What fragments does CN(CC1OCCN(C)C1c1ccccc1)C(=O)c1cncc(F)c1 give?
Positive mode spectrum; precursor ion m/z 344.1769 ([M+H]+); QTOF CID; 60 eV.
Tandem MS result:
strong (>30%): 96.024 124.020
medium (5-30%): 76.018
weak (<5%): 91.054 115.054 144.081 117.070
CCS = 184.3
